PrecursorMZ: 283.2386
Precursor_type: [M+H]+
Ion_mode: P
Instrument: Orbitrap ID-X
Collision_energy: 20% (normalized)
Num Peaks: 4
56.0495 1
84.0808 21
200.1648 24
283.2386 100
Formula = C16H30N2O2
Fragments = 200.1648 C11H22NO2+, 84.0808 C5H10N+
Smiles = C1CNCCC1OCC(=O)N1CC(C)(C)CCC1(C)C
